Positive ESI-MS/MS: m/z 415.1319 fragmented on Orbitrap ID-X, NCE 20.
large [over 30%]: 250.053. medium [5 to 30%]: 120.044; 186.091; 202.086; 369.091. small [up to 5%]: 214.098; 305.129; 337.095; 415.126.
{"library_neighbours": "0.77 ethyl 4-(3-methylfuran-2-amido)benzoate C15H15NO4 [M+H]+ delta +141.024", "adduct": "[M+H]+", "neutral_mass": "414.1249", "candidate_formulas": "C21H22N2O5S (-0.8 ppm), C21H19F5O3 (-2.0 ppm), C15H24ClF5O5 (+3.3 ppm); 111 CHNOPSFCl formulas within 5 ppm", "formula": "C21H22N2O5S", "fragments": "369.091 C19H17N2O4S+; 250.053 C12H12NO3S+; 186.091 C12H12NO+; 120.044 C7H6NO+", "groups": "ester; lactam; aniline nitrogen; sulfonamide; benzene ring", "smiles": "CCOC(=O)c1ccccc1NS(=O)(=O)c1cc2c3c(c1)CCC(=O)N3CCC2"}
